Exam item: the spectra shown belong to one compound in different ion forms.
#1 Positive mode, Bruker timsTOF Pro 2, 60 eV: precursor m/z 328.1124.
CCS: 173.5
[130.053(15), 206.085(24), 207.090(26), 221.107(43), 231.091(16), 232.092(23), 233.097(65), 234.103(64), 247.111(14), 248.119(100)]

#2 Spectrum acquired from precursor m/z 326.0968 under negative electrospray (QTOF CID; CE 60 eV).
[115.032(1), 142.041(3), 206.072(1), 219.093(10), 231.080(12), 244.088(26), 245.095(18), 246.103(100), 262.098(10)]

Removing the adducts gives 327.1051 from 328.1124 as [M+H]+; 327.1041 from 326.0968 as [M-H]-.
Q: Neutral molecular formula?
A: C17H17N3O2S
Q: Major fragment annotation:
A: from the [M-H]- precursor, 246.103 C16H12N3-, 219.093 C15H11N2-, 142.041 C8H4N3-
Q: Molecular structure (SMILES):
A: Cc1cc(C)cc(Nc2ncnc3ccc(S(C)(=O)=O)cc23)c1
Q: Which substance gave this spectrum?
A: N-(3,5-dimethylphenyl)-6-methanesulfonylquinazolin-4-amine
